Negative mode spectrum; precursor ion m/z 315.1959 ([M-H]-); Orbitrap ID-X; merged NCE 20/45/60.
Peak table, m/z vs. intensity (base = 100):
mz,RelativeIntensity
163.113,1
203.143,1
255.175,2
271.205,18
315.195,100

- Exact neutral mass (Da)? 316.2038
- Write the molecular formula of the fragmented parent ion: C20H27O3-
- Which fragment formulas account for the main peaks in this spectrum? 271.205 C19H27O-
- Give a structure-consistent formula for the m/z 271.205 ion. C19H27O-
- Loss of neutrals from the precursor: CO2 (carbon dioxide) to 271.205
- Formula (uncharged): C20H28O3
- Calculate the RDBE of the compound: 7
- What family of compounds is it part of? Diterpenoids
- Functional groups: carboxylic acid, ketone
- What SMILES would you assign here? C=CC1(C)CC2CCC3C(C)(C(=O)O)CCCC3(C)C2=CC1=O
